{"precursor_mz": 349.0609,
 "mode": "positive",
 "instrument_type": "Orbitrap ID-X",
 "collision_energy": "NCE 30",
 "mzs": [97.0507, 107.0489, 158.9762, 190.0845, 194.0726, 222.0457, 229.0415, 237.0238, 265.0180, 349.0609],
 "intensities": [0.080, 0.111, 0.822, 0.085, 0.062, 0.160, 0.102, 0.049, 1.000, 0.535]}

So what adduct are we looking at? [M+H]+
What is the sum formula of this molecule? C16H14Cl2N4O
Deduced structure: Clc1ccc(COc2cccc(CNc3ncn[nH]3)c2)c(Cl)c1
Q: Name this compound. N-{3-[(2,4-dichlorobenzyl)oxy]benzyl}-1H-1,2,4-triazol-3-amine
